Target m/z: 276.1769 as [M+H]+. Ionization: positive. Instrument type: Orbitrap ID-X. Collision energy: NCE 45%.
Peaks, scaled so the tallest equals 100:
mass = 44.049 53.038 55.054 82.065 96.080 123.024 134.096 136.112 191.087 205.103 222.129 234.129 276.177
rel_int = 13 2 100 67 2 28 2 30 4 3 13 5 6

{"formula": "C17H22FNO", "smiles": "O=C(CC1CCN(CC2CC2)CC1)c1ccc(F)cc1"}
